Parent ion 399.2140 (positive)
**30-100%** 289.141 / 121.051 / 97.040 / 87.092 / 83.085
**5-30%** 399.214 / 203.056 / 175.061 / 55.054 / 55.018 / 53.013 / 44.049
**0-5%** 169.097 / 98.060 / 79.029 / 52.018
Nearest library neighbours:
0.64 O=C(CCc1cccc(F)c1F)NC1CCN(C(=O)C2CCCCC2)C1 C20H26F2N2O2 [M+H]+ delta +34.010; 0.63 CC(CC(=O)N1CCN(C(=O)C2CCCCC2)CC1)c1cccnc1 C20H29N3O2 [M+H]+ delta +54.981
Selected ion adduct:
[M+H]+
Formulas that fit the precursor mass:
C20H26N6O3 (+0.2 ppm), C17H35FN2O3S2 (-1.5 ppm), C19H30F4O4 (-3.3 ppm); 39 CHNOPSFCl formulas within 5 ppm
Chemical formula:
C20H26N6O3
Which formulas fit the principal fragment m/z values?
289.141 C13H17N6O2+; 121.051 C5H5N4+; 97.040 C4H5N2O+; 87.092 C4H11N2+; 83.085 C6H11+
Contained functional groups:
amide, piperazine, pyrimidine
Output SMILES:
O=C(CCc1nc(-c2ncccn2)no1)N1CCN(C(=O)C2CCCCC2)CC1
Instrument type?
Orbitrap ID-X, MSn scans merged into one pseudo-MS2
Collision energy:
merged NCE 20/30/40/60
